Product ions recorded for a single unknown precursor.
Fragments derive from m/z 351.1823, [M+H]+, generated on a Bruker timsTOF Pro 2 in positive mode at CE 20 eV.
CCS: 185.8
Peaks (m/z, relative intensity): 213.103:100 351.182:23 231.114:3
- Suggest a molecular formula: C20H22N4O2
- Structure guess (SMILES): c1(C(C)C)cc(C(=O)N(C)c2ccc(OC)nc2)nn1-c1ccccc1
